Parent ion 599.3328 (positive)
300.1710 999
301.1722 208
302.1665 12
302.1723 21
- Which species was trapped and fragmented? [2M+H]+
- Neutral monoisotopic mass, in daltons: 299.1634
- Composition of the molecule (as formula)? C17H21N3O2
- Formula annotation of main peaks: 300.1710 C17H22N3O2+
- MS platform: Bruker timsTOF Pro 2
- Collision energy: 20 eV
- Collision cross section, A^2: 254.0
